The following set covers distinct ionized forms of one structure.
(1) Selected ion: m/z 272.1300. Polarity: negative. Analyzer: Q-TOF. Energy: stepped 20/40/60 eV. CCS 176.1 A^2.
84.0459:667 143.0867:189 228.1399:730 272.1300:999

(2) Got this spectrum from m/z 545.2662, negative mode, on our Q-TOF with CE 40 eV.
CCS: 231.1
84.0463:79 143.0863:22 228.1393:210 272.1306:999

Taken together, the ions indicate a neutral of 273.1373 from 272.1300 as [M-H]-; 273.1367 from 545.2662 as [2M-H]-.
Q: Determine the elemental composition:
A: C16H19NO3
Q: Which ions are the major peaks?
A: from the [2M-H]- precursor, 272.1306 C16H18NO3-; 228.1393 C15H18NO-; 84.0463 C4H6NO-
Q: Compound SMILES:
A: Cc1ccc2c(c1)C(NC(=O)C1CC1C(=O)O)C(C)C2
